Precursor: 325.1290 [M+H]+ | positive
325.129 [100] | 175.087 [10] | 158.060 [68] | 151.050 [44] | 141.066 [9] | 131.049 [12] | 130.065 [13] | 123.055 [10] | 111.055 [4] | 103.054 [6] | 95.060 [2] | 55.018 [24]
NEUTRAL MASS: 324.1222
CANDIDATE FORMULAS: C13H20F3N2O2P (+0.8 ppm), C12H17ClN8O (+1.0 ppm), C17H16N4O3 (-1.6 ppm), C10H21F4N2O3P (-2.7 ppm), C14H22F2O4S (+3.2 ppm); 26 CHNOPSFCl formulas within 5 ppm
FORMULA: C17H16N4O3
FRAGMENTS: 175.087 C10H11N2O+; 158.060 C10H8NO+; 151.050 C7H7N2O2+; 130.065 C9H8N+; 55.018 C3H3O+
SMILES: Cc1cc(=O)n(CC(=O)NCc2ccc(-c3ccoc3)nc2)cn1
INSTRUMENT: Orbitrap ID-X
COLLISION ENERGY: NCE 15/20/30/60 merged
